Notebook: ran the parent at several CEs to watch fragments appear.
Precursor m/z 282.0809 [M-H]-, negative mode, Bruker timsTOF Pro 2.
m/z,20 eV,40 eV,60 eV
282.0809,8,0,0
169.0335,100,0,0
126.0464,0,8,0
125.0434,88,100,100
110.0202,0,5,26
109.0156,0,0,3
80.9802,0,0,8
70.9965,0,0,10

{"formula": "C13H17NO4S", "smiles": "CCc1sc(C(=O)N2CCOCC2C(=O)O)cc1C"}
